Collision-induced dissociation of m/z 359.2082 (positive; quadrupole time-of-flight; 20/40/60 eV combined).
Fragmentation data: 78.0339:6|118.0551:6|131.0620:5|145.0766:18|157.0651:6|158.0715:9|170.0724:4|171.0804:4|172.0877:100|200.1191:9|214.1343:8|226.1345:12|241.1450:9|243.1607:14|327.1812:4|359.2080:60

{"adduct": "[M+H]+", "formula": "C19H26N4O3", "rdbe": "9", "groups": "amide; alcohol; methoxy; pyridine; pyrazole", "smiles": "COCC(C)(O)C(=O)N1Cc2cnn(-c3ccccn3)c2CC(C)(C)C1"}
